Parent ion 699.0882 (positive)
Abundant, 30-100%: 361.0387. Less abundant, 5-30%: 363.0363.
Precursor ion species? [2M+Na]+. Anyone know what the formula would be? C15H15ClN2O3S. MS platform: Bruker timsTOF Pro 2. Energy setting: 20 eV. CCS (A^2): 251.7.
